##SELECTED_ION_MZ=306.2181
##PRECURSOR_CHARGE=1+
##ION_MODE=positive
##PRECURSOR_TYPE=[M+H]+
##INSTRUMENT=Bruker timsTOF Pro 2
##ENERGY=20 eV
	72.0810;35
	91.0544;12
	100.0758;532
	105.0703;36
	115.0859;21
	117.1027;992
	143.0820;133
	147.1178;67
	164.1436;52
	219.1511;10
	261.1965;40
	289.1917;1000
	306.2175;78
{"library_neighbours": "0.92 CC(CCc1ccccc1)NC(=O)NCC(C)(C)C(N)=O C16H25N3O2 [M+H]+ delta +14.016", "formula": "C17H27N3O2", "fragments": "289.1917 C17H25N2O2+, 117.1027 C5H13N2O+, 100.0758 C5H10NO+", "groups": "amide; urea; benzene ring", "smiles": "CC(NC(=O)NCC(C)(C)C(N)=O)C(C)(C)c1ccccc1"}
